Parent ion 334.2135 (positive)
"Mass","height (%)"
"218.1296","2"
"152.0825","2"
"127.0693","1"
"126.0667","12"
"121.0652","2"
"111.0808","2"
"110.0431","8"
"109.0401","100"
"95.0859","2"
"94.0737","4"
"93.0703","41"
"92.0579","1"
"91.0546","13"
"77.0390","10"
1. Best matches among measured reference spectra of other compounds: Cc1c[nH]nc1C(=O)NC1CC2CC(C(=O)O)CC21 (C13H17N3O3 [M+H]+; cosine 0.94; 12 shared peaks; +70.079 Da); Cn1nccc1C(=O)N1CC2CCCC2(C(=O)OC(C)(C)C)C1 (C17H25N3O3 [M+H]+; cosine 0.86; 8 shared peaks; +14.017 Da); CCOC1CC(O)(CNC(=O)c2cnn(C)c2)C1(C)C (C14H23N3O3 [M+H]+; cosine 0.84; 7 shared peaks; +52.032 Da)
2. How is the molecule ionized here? [M+H]+
3. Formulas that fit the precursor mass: C18H27N3O3 (+2.9 ppm), C18H27F4N (-5.2 ppm), C23H27NO (-9.1 ppm); 18 CHNOPSFCl formulas within 10 ppm
4. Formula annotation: C18H27N3O3
5. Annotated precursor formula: C18H28N3O3+
6. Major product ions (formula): 109.0401 C5H5N2O+; 93.0703 C7H9+; 91.0546 C7H7+
7. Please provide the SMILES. CCC(CC)n1nc(C)cc1C(=O)NC1CC2CC(C(=O)O)CC21
8. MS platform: Bruker timsTOF Pro 2
9. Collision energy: 40 eV
10. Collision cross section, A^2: 186.7
